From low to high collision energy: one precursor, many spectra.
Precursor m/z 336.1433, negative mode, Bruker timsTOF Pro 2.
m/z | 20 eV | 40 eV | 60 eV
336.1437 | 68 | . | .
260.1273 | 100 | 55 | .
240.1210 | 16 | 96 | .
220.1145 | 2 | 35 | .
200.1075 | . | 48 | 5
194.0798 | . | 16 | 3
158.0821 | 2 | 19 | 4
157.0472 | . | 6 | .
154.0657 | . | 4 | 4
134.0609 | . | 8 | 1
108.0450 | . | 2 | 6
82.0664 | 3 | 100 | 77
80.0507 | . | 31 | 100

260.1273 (C13H17F3NO-) is most intense at low collision energy but is overtaken by 80.0507 (C5H6N-) at high collision energy.
Name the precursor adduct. [M-H]-. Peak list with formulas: 260.1273 C13H17F3NO-; 240.1210 C13H16F2NO-; 200.1075 C13H14NO-; 194.0798 C8H11F3NO-; 158.0821 C7H12NO3-; 82.0664 C5H8N-; 80.0507 C5H6N-. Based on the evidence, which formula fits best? C15H22F3NO4. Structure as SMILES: C1(C(F)(F)F)CCCC(C(=O)N2CCCC2(COC)C(=O)O)C1.
